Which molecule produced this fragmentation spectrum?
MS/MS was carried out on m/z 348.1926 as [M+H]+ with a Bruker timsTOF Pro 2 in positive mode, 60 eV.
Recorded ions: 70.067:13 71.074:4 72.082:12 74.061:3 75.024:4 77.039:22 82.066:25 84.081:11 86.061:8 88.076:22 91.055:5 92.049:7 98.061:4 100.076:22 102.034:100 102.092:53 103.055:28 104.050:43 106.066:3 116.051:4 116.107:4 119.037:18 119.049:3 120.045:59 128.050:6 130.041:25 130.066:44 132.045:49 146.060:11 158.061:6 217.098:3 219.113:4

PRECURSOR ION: C18H26N3O4+
DIAGNOSTIC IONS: 77.039 = phenyl
FORMULA: C18H25N3O4
NAME: 4-{2-hydroxy-3-[4-(2-methoxyethyl)-3-oxo-1,4-diazepan-1-yl]propoxy}benzonitrile
SMILES: COCCN1CCCN(CC(O)COc2ccc(C#N)cc2)CC1=O
